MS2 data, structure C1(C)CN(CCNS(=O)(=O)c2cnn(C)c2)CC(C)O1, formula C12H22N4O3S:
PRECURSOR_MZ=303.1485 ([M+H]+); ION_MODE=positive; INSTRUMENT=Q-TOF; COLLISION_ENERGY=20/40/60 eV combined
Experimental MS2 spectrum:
70.0652 4
81.0447 3
84.0808 7
97.0399 5
98.0965 5
128.1076 9
142.1231 19
145.0071 44
188.0495 9
221.0959 4
245.1072 5
303.1492 100
CCS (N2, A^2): 168.4
